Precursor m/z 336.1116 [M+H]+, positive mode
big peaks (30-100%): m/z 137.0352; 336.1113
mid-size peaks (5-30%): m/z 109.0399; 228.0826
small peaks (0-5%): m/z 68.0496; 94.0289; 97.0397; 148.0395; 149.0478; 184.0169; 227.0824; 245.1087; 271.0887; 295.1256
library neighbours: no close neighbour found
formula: C16H18ClN3O3
fragments: 137.0352 C6H5N2O2+, 109.0399 C5H5N2O+, 97.0397 C4H5N2O+
rdbe: 9
smiles: CC(C)COc1ccc(NC(=O)Cn2cccnc2=O)cc1Cl
instrument: Bruker timsTOF Pro 2
collision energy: 20 eV
ccs: 189.4
